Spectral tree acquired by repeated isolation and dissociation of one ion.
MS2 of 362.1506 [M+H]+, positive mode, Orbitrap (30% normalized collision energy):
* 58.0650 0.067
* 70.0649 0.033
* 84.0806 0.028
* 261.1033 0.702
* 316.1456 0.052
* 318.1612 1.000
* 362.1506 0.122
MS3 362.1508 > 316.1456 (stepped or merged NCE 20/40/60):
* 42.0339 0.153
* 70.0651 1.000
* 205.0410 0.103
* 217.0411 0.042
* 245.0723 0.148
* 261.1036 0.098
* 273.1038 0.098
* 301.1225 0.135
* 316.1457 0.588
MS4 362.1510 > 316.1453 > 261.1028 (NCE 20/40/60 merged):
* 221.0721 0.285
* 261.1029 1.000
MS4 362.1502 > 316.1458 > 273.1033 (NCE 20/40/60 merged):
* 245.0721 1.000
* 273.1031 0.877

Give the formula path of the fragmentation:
C18H21FN3O4+ -(CH2O2)-> C17H19FN3O2+ -(C3H5N)-> C14H14FN2O2+
C18H21FN3O4+ -(CH2O2)-> C17H19FN3O2+ -(C2H5N)-> C15H14FN2O2+
formula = C18H20FN3O4
name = Levofloxacin
smiles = CC1COc2c(N3CCN(C)CC3)c(F)cc3c(=O)c(C(=O)O)cn1c23
